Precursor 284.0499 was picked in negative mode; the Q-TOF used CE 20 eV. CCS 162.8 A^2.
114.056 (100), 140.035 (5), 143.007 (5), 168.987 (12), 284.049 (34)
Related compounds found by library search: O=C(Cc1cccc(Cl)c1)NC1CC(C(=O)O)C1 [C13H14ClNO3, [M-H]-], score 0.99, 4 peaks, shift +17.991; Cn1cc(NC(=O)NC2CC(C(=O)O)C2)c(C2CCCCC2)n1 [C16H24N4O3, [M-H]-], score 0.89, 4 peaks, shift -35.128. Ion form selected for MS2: [M-H]-. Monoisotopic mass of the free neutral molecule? 285.0568. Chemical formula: C13H13ClFNO3. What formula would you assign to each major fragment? 168.987 C8H3ClFO-; 143.007 C7H5ClF-; 140.035 C6H6NO3-; 114.056 C5H8NO2-. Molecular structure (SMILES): O=C(Cc1ccc(F)cc1Cl)NC1CC(C(=O)O)C1.
